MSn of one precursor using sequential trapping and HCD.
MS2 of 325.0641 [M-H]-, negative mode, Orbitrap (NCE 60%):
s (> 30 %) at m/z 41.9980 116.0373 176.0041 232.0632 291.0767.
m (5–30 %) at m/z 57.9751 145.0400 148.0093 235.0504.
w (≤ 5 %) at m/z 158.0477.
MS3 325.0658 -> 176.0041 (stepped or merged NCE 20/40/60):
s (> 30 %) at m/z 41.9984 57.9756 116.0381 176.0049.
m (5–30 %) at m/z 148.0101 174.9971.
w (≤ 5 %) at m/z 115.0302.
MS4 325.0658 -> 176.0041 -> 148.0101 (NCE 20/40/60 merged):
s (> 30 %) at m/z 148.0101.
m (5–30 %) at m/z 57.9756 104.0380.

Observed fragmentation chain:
C17H13N2O3S- -(C9H9O2)-> C8H4N2OS- -(CO)-> C7H4N2S-
FORMULA	C17H14N2O3S
SMILES	COC(=O)c1ccc(CSc2nc(=O)c3ccccc3[nH]2)cc1
